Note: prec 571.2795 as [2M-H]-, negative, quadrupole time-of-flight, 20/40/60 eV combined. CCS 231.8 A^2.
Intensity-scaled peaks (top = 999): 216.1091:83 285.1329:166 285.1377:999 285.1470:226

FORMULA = C15H18N4O2
PRECURSOR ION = C30H35N8O4-
